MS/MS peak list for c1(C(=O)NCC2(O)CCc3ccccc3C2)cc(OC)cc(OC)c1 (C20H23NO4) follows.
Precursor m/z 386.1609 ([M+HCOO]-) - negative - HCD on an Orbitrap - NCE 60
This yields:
41.998:7 44.998:100 156.082:5 180.066:5 184.076:5 322.145:5
